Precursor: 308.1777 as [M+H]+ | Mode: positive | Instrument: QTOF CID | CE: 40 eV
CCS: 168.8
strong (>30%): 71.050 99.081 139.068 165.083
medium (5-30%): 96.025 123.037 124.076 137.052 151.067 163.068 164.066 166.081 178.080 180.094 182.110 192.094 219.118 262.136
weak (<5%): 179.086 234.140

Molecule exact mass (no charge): 307.1696
PRECURSOR_FORMULA: C16H23FN3O2+
What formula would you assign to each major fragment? 165.083 C9H10FN2+; 139.068 C7H8FN2+; 71.050 C4H7O+
Assignment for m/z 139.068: C7H8FN2+
Which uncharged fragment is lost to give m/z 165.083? C7H13NO2
Elemental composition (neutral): C16H22FN3O2
Rings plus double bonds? 7
Groups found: amide, aniline nitrogen, pyridine, piperazine, aryl fluoride
Deduced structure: CCOC1(C(=O)N2CCN(c3cccc(F)n3)CC2)CCC1
